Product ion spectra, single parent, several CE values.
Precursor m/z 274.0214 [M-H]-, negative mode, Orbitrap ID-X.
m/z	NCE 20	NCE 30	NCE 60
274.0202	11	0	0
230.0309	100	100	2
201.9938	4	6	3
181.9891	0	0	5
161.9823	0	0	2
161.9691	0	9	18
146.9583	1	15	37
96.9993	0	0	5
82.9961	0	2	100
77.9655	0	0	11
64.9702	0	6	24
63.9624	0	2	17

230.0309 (C9H12NO2S2-) is most intense at low collision energy but is overtaken by 82.9961 (C4H3S-) at high collision energy.
Question: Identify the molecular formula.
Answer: C10H13NO4S2
Question: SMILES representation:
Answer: O=C(O)C1CCCN(S(=O)(=O)c2cccs2)C1
